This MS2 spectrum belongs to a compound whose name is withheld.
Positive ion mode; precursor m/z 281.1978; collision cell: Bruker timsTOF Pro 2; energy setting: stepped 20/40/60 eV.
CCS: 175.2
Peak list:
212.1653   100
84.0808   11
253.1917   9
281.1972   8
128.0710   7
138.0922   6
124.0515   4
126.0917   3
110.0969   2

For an [M+H]+ ion, the uncharged species has mass 281.1978 - 1.0073 = 280.1905 Da.
Note: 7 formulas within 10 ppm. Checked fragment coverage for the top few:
C11H25FN4O3 -1.9 ppm, 17%
C14H24N4O2 +2.1 ppm, 100%
C12H29N2O3P -3.8 ppm, 17%
C9H25ClN8 +5.2 ppm, 17%
C11H28N4O2S -9.9 ppm, 8%
Since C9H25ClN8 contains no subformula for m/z 212.1653, and C14H24N4O2 yields C12H22NO2+, the latter is preferred.
Given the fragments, C14H24N4O2 is the most plausible formula (+2.1 ppm; RDBE 5).
Peak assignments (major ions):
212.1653 C12H22NO2+, loss of C2H3N3
138.0922 C8H12NO+, loss of C6H13N3O
128.0710 C6H10NO2+, loss of C8H15N3
124.0515 C5H6N3O+, loss of C9H19NO
84.0808 C5H10N+, loss of C9H15N3O2; tetrahydropyridinium (piperidine type)
The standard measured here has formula C14H24N4O2 and structure CC(C)COC1CCN(C(=O)CCn2ccnn2)CC1.
